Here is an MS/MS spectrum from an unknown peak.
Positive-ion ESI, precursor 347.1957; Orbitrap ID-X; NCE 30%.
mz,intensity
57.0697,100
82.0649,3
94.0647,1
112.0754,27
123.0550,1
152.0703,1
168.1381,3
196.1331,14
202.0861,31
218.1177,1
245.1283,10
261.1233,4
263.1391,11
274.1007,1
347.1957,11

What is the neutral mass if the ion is [M+H]+? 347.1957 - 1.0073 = 346.1884 Da.
Only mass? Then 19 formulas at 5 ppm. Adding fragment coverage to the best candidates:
C12H23FN8O3 +2.0 ppm, 85%
C19H26N2O4 -2.4 ppm, 99%
C12H26N8O2S -4.4 ppm, 85%
Fragment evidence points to C19H26N2O4; deviation -2.4 ppm, 8 rings plus double bonds.
Fragment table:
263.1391 C14H19N2O3+, loss of C5H8O
261.1233 C14H17N2O3+, loss of C5H10O
245.1283 C14H17N2O2+, loss of C5H10O2
202.0861 C12H12NO2+, loss of C7H15NO2
196.1331 C11H18NO2+, loss of C8H9NO2
112.0754 C6H10NO+, loss of C13H17NO3
57.0697 C4H9+, loss of C15H18N2O4; butyl cation
Fragments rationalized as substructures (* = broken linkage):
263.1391 *N1CCC(C(=O)Nc2ccc3c(c2)OCCO3)CC1
261.1233 *N1CCC(C(=O)Nc2ccc3c(c2)OCCO3)CC1
196.1331 *C(=O)C1CCN(C(=O)C(C)(C)C)CC1
57.0697 *C(C)(C)C
Confirmed: CC(C)(C)C(=O)N1CCC(C(=O)Nc2ccc3c(c2)OCCO3)CC1 (C19H26N2O4).
